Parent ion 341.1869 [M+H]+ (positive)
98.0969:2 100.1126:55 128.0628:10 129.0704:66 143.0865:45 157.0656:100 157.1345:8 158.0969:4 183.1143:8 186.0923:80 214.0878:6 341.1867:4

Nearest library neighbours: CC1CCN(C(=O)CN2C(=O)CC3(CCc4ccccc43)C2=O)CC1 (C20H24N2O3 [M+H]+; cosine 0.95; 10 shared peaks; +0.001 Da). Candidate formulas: C20H24N2O3 (+2.7 ppm), C10H22F2N8O3 (+3.9 ppm), C20H27ClF2 (+7.9 ppm), C13H29FN4OS2 (+8.6 ppm), C25H24O (-9.1 ppm); 42 CHNOPSFCl formulas within 10 ppm. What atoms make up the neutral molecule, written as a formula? C20H24N2O3. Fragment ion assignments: 186.0923 C12H12NO+, 157.0656 C11H9O+, 143.0865 C11H11+, 129.0704 C10H9+, 100.1126 C6H14N+. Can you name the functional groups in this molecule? amide; imide; benzene ring. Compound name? 1'-[2-(azepan-1-yl)-2-oxoethyl]-2,3-dihydrospiro[indene-1,3'-pyrrolidine]-2',5'-dione. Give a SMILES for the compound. O=C(CN1C(=O)CC2(CCc3ccccc32)C1=O)N1CCCCCC1. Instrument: Bruker timsTOF Pro 2. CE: 40 eV. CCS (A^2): 179.4.
